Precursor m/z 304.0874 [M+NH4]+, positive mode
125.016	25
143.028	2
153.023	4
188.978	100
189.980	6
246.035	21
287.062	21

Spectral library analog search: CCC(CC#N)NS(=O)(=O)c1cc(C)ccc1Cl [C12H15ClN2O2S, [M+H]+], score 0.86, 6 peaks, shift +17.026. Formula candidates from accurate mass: C10H11FN4O3S (-0.1 ppm), C12H15ClN2O2S (-2.5 ppm), C10H14N4O2S2 (-7.8 ppm); 52 CHNOPSFCl formulas within 10 ppm. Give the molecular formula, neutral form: C12H15ClN2O2S. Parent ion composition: C12H19ClN3O2S+. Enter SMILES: CCC(CC#N)NS(=O)(=O)c1ccc(Cl)cc1C. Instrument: Bruker timsTOF Pro 2. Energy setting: 20 eV. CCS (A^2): 169.2.
